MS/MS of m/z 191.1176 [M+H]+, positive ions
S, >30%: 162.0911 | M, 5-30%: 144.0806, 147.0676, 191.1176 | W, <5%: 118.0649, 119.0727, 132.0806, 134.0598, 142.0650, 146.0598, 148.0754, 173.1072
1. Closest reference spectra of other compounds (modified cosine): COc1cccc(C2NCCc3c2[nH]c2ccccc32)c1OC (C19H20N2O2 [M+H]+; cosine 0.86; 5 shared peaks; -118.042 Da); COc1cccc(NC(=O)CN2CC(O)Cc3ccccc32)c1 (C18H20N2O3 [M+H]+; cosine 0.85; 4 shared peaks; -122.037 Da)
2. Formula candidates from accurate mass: C11H14N2O (-1.5 ppm)
3. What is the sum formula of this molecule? C11H14N2O
4. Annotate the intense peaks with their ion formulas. 162.0911 C10H12NO+, 147.0676 C9H9NO+, 144.0806 C10H10N+
5. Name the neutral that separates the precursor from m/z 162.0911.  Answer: CH3N
6. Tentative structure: c1cnc2c(c1)COC21CCNCC1
7. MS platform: Orbitrap ID-X
8. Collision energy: 45% (normalized)
